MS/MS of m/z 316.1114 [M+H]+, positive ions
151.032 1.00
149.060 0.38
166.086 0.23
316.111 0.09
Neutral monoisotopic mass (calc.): 315.1041. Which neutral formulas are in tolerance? C16H17N3O2S (-0.1 ppm), C14H11F2N7 (-0.9 ppm), C13H21ClF3NS (+1.9 ppm), C8H21N5O4S2 (+2.0 ppm), C10H20Cl2FN5O (+3.9 ppm); 24 CHNOPSFCl formulas within 5 ppm. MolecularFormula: C16H17N3O2S. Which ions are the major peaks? 166.086 C9H12NO2+; 151.032 C7H7N2S+; 149.060 C9H9O2+. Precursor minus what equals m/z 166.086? C7H6N2S. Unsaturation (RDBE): 10. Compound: 2-methoxy-3-methyl-N-[(6-methylpyridin-2-yl)carbamothioyl]benzamide. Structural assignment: COc1c(C)cccc1C(=O)NC(=S)Nc1cccc(C)n1. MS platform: Orbitrap ID-X. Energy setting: 20% (normalized).
